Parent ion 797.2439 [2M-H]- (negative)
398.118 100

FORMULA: C20H21N3O4S
FRAGMENTS: 398.118 C20H20N3O4S-
INSTRUMENT: Bruker timsTOF Pro 2
COLLISION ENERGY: 20 eV
CCS: 267.5
